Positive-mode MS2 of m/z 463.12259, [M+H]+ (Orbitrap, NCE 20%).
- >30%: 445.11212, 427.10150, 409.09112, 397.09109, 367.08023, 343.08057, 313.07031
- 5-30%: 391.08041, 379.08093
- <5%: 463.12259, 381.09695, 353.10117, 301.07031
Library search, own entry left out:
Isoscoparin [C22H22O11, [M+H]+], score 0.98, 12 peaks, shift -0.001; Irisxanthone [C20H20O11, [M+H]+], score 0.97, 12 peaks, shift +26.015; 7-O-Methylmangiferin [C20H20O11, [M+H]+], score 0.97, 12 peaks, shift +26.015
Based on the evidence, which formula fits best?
C22H22O11
Product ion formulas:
427.10150 C22H19O9+; 397.09109 C21H17O8+; 367.08023 C20H15O7+; 343.08057 C18H15O7+; 313.07031 C17H13O6+
So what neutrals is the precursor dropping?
H4O2 (two waters) to 427.10150
RDB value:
12
Metabolite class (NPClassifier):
Shikimates and Phenylpropanoids / Flavonoids
Exam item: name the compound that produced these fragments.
Swertiajaponin
Best-matching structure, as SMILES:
COc1cc2oc(-c3ccc(O)c(O)c3)cc(=O)c2c(O)c1C1OC(CO)C(O)C(O)C1O
Known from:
Swertia japonica, Swertia leducii, Knautia montana, Cephalaria leucantha and others
